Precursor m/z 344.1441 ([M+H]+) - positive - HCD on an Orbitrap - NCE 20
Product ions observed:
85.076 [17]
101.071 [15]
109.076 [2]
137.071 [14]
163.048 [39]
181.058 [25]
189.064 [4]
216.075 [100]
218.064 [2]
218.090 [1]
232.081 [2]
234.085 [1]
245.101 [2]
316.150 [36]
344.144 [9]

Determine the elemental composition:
C13H16F3N7O
Output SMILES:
Cn1nc(Cn2cc(CN3CCNC(=O)C3)nn2)cc1C(F)(F)F
